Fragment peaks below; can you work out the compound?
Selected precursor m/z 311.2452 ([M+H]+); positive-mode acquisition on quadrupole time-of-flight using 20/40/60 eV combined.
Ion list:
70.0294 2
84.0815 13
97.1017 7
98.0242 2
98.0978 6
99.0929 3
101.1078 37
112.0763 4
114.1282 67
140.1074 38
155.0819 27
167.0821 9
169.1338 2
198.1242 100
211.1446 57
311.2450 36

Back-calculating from [M+H]+, 311.2452 - 1.0073 yields a neutral mass of 310.2379 Da.
7 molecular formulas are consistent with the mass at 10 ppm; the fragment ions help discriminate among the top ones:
C9H30N10S +1.2 ppm, 77%
C16H30N4O2 +3.4 ppm, 98%
C11H31ClN8 +6.1 ppm, 79%
C21H30N2 -9.6 ppm, 33%
Checked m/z 98.0242 again - fits C4H4NO2+ under C16H30N4O2, nothing fits under C11H31ClN8.
C16H30N4O2 (+3.4 ppm, RDBE 4) gives the best fit to the product ions.
Explaining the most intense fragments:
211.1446 C11H19N2O2+, loss of C5H12N2
198.1242 C9H16N3O2+, loss of C7H15N
140.1074 C8H14NO+, loss of C8H17N3O
114.1282 C7H16N+, loss of C9H15N3O2
101.1078 C5H13N2+, loss of C11H18N2O2
Which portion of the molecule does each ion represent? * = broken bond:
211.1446 *C(=O)CCNC(=O)N1CCCC(C)(C)C1
198.1242 *C(=O)NCCC(=O)N1CCN(C)CC1
140.1074 *C(=O)N1CCCC(C)(C)C1
114.1282 *N1CCCC(C)(C)C1
Compound: CN1CCN(C(=O)CCNC(=O)N2CCCC(C)(C)C2)CC1; Formula: C16H30N4O2
